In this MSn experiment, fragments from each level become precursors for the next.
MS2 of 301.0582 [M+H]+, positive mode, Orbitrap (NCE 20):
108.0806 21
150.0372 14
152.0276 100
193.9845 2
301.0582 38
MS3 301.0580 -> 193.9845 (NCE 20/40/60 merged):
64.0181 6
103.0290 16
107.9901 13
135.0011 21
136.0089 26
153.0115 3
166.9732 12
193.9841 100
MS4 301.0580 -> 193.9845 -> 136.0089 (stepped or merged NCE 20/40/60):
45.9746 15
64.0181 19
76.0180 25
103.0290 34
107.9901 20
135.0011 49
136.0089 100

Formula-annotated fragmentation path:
C14H13N4S2+ -(C7H9N)-> C7H4N3S2+ -(CNS)-> C6H4N2S+
What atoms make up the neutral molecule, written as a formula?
C14H12N4S2
Structure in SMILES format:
Cc1ccc(NC(=S)Nc2ccc3nsnc3c2)cc1
